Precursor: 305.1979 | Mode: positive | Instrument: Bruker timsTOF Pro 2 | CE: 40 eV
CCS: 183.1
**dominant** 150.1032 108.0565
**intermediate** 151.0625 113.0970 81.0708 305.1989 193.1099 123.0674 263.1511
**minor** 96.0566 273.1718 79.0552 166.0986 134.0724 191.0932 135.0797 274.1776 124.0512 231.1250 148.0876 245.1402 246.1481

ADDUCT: [M+H]+
FRAGMENTS: 193.1099 C9H13N4O+; 151.0625 C6H7N4O+; 123.0674 C5H7N4+; 113.0970 C7H13O+; 81.0708 C6H9+
FORMULA: C16H24N4O2
GROUPS: methoxy; pyrazole
SMILES: C1CCCC(OC)(c2nc(-c3cn(C)nc3C(C)C)no2)C1
